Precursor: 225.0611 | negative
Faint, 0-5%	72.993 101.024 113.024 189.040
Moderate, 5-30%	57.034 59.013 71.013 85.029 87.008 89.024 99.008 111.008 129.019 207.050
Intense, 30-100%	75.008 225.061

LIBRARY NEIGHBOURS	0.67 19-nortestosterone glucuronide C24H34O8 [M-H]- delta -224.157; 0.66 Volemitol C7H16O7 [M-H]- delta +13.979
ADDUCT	[M-H]-
FORMULA	C7H14O8
DIAGNOSTIC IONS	59.013 = acetate or sugar cross-ring ion
CLASS	Organic oxygen compounds > Organooxygen compounds > Carbohydrates and carbohydrate conjugates
SMILES	O=C(O)C(O)C(O)C(O)C(O)C(O)CO
NAME	Glucoheptonic acid
INSTRUMENT	Orbitrap ID-X
COLLISION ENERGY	stepped or merged NCE 20/30/60
